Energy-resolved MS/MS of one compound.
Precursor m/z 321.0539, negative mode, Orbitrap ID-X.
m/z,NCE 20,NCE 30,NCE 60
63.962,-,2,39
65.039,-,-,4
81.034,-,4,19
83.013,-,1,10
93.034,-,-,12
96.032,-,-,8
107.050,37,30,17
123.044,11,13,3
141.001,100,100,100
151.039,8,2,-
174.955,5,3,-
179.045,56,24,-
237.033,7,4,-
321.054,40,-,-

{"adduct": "[M-H]-", "fragments": "179.045 C8H7N2O3-; 141.001 C6H5O2S-; 93.034 C6H5O-; 81.034 C5H5O-; 63.962 O2S-", "formula": "C14H14N2O5S", "smiles": "CC(=NNS(=O)(=O)c1ccccc1)c1c(O)cc(C)oc1=O"}
